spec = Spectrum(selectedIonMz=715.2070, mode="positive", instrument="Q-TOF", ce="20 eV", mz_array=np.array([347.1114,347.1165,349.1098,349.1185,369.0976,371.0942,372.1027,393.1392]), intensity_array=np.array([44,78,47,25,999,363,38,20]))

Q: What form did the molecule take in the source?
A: [2M+Na]+
Q: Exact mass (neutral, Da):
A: 346.1084
Q: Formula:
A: C18H19ClN2O3
